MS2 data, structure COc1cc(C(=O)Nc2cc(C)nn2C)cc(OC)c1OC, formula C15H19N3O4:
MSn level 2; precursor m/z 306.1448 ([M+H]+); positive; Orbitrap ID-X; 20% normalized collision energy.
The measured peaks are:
+++ (above 30% of base peak) at m/z 306.145 [C15H20N3O4+] 195.065 [C10H11O4+].
+ (below 5%) at m/z 138.066 [C6H8N3O+] 113.071.
